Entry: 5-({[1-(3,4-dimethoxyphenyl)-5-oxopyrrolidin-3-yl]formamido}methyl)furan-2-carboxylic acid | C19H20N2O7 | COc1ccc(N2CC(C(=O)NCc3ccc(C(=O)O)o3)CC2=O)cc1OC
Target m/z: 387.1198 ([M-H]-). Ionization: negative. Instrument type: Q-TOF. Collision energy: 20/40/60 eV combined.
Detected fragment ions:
96.0084 22
96.0438 43
98.0234 10
134.0263 25
169.0226 2
178.0506 100
237.1267 2
Ion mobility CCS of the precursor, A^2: 199.0
